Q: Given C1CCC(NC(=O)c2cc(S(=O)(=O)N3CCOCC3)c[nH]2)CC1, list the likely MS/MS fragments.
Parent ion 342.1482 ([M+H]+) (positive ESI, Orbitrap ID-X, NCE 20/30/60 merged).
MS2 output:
high at m/z 173.986	255.080 [C11H15N2O3S+]	173.002 [C5H5N2O3S+]	88.076 [C4H10NO+]	55.054 [C4H7+].
mid at m/z 217.064 [C8H13N2O3S+]	342.148 [C15H24N3O4S+]	126.018	83.085 [C6H11+]	93.045 [C5H5N2+]	153.102.
